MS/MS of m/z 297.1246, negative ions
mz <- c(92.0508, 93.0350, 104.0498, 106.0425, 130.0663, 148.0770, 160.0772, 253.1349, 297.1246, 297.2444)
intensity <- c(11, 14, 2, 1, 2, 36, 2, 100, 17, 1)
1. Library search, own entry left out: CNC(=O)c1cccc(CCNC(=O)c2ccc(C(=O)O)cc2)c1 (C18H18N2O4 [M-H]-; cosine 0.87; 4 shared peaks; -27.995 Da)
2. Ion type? [M-H]-
3. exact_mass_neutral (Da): 298.1317
4. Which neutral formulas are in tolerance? C17H18N2O3 (+0.4 ppm), C11H24Cl2N4O (-2.8 ppm), C13H22F3O2P (+3.1 ppm), C12H24FO5P (-8.9 ppm), C13H24ClFO4 (-9.5 ppm); 33 CHNOPSFCl formulas within 10 ppm
5. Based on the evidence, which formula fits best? C17H18N2O3
6. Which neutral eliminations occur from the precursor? CO2 (carbon dioxide) to 253.1349
7. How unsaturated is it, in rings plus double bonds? 10
8. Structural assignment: O=C(O)c1cccc2c1OCCN(CCc1cccnc1)C2
9. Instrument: Bruker timsTOF Pro 2
10. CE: 20 eV
11. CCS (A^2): 178.4
